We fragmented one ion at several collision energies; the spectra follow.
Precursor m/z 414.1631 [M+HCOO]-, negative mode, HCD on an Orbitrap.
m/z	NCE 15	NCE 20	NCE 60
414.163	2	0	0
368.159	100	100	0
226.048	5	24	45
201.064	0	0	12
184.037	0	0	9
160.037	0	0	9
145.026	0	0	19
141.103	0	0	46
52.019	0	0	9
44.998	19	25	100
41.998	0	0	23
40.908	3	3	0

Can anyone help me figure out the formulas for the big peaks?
368.159 C18H21F3N3O2-, 201.064 C9H8F3N2-, 141.103 C7H13N2O-, 41.998 CNO-
Formula:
C18H22F3N3O2
Connectivity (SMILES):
O=C(CCC1CCNC1)NC1CC(=O)N(c2cccc(C(F)(F)F)c2)C1
